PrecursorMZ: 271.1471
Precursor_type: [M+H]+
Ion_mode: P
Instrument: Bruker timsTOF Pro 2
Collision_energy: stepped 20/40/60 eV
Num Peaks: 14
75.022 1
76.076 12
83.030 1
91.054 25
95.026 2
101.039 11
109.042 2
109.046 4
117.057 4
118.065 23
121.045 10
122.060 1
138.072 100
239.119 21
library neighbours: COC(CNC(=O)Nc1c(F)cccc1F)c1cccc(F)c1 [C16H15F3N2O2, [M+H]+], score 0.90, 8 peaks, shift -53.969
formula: C13H19FN2O3
neutral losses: CH4O (methanol) to 239.119
groups: alcohol; methoxy; urea; benzene ring; aryl fluoride
smiles: COC(CNC(=O)NC(C)CO)c1ccc(F)cc1
name: 1-[2-(4-fluorophenyl)-2-methoxyethyl]-3-(1-hydroxypropan-2-yl)urea
